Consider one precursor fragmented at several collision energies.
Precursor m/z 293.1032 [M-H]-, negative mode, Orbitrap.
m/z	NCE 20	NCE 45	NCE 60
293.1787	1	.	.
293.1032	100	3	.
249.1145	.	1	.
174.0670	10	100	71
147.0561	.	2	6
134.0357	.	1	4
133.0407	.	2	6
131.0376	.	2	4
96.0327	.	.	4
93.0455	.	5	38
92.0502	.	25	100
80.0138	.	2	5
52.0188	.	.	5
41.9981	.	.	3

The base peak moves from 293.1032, C16H13N4O2-, at the lowest energy to 92.0502, C6H6N-, at the highest.
Fragments	174.0670 C9H8N3O-; 92.0502 C6H6N-
Formula	C16H14N4O2
Name	DMT1 blocker 1
Smiles	c1ccc(NC(=O)c2c(C)[nH]n(-c3ccccn3)c2=O)cc1
